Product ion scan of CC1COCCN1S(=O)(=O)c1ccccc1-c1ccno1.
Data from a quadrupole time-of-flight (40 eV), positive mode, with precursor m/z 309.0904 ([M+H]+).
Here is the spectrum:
76.031	31	C6H4+
86.060	35	C4H8NO+
89.039	295
100.075	35	C5H10NO+
102.092	129	C5H12NO+
104.026	811
116.050	999	C8H6N+
144.045	327	C9H6NO+
146.062	22	C9H8NO+
151.993	183	C7H4O2S+
153.000	82	C7H5O2S+
208.007	230	C9H6NO3S+
Ion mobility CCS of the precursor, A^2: 163.8
